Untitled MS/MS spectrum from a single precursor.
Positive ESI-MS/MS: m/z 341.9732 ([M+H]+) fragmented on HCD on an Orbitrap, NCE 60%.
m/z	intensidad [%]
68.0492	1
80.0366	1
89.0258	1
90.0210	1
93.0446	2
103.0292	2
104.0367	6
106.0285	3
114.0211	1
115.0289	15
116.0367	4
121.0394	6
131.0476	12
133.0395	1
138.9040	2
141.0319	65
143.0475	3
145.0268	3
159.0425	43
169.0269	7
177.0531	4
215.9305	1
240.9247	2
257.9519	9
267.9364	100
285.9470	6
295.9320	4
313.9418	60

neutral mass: 340.9661
formula: C11H8IN3O2
smiles: CCOC(=O)c1nc2c(C#N)cccn2c1I
